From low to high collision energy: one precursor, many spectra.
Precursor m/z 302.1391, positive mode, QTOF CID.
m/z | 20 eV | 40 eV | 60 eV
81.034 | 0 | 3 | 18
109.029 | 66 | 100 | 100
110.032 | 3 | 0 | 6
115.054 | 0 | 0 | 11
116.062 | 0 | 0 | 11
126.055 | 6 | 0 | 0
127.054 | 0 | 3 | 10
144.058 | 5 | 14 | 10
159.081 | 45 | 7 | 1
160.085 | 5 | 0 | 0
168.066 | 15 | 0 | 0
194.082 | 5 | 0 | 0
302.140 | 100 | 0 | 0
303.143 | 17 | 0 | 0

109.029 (C6H5O2+) becomes the base peak at high energy, while 302.140 (C17H20NO4+) holds that role at low energy.
1. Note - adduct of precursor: [M+H]+
2. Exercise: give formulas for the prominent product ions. 168.066 C8H10NO3+, 159.081 C11H11O+, 144.058 C10H8O+, 116.062 C9H8+, 115.054 C9H7+, 109.029 C6H5O2+, 81.034 C5H5O+
3. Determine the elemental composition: C17H19NO4
4. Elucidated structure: COc1cccc(C2CC(O)CN2C(=O)c2coc(C)c2)c1
